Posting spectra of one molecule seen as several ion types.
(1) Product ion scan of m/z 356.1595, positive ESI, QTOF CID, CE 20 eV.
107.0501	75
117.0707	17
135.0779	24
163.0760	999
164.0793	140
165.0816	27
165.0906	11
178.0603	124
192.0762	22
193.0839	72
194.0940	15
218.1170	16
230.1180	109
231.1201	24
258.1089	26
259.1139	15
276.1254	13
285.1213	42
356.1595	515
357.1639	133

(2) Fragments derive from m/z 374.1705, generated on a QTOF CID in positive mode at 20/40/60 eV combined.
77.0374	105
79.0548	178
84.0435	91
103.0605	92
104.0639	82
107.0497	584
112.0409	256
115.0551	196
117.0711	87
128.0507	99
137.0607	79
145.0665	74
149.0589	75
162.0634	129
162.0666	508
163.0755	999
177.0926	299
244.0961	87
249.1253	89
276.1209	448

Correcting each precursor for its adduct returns 373.1628 from 356.1595 as [M+H-H2O]+, 373.1632 from 374.1705 as [M+H]+.
Proposed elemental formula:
C19H23N3O5
Major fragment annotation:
from the [M+H-H2O]+ precursor, 230.1180 C14H16NO2+, 178.0603 C8H8N3O2+, 163.0760 C10H11O2+, 107.0501 C7H7O+
Which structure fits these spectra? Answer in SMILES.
N(C)(CC(=O)Nc1cc(C)on1)C(=O)COc1ccc(C=CC)cc1OC
Name:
2-[2-methoxy-4-(prop-1-en-1-yl)phenoxy]-N-methyl-N-{[(5-methyl-1,2-oxazol-3-yl)carbamoyl]methyl}acetamide
